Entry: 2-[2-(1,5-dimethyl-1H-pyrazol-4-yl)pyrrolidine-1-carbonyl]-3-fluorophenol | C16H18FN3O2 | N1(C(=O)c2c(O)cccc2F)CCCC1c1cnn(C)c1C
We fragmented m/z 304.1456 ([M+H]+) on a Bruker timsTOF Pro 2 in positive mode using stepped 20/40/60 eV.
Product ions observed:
70.0661 (69) / 83.0299 (4) / 97.0766 (79) / 108.0813 (3) /
109.0773 (7) / 133.0768 (3) / 137.1080 (3) / 139.0197 (28) /
149.1081 (51) / 166.1345 (100) / 208.0776 (19) / 304.1462 (59)
Collision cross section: 172.3
